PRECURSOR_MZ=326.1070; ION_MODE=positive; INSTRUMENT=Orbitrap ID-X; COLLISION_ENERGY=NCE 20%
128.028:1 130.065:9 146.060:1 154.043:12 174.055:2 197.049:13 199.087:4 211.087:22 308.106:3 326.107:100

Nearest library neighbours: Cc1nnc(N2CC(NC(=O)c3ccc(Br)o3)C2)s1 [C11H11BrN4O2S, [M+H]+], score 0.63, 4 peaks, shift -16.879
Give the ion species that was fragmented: [M+H]+
Composition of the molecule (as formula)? C16H15N5OS
Best-matching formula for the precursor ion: C16H16N5OS+
What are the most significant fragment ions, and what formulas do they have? 211.087 C13H11N2O+, 197.049 C7H9N4OS+, 154.043 C6H8N3S+
Which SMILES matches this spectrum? Cc1nnc(N2CC(NC(=O)c3ccc4ccccc4n3)C2)s1
So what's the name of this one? N-[1-(5-Methyl-1,3,4-thiadiazol-2-yl)azetidin-3-yl]quinoline-2-carboxamide
